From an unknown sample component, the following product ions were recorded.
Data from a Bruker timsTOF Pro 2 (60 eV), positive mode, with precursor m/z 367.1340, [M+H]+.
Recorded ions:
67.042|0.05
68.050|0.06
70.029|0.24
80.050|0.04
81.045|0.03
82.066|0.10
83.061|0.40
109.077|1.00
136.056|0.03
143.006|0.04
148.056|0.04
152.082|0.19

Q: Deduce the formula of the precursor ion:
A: C17H21ClFN4O2+
Q: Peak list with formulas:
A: 148.056 C9H7FN+; 143.006 C7H5ClF+; 109.077 C6H9N2+; 83.061 C4H7N2+; 80.050 C5H6N+; 70.029 C3H4NO+; 68.050 C4H6N+; 67.042 C4H5N+
Q: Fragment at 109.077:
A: C6H9N2+
Q: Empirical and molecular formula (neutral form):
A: C17H20ClFN4O2
Q: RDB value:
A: 9
Q: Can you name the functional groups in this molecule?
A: urea, benzene ring, morpholine, pyrazole, aryl fluoride, aryl chloride
Q: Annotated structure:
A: CC(NC(=O)N1CCOC(c2ccc(F)cc2Cl)C1)c1cnn(C)c1
Q: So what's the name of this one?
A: 2-(2-chloro-4-fluorophenyl)-N-[1-(1-methyl-1H-pyrazol-4-yl)ethyl]morpholine-4-carboxamide
